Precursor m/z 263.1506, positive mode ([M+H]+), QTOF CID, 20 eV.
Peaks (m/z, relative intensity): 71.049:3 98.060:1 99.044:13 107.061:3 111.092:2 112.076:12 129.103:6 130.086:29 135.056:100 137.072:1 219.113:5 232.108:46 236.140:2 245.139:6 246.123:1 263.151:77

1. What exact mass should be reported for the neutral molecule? 262.1430
2. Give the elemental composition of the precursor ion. C13H19N4O2+
3. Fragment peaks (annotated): 245.139 C13H17N4O+; 232.108 C12H14N3O2+; 135.056 C7H7N2O+; 129.103 C6H13N2O+; 112.076 C6H10NO+
4. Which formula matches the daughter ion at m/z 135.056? C7H7N2O+
5. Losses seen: H2O (water) to 245.139; CH5N (methylamine) to 232.108
6. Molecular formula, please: C13H18N4O2
7. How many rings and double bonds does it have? 7
8. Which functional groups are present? amide, lactam, pyrimidine
9. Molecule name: 4-ethyl-N-(1-methyl-6-oxopiperidin-3-yl)pyrimidine-5-carboxamide
10. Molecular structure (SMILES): CCc1ncncc1C(=O)NC1CCC(=O)N(C)C1
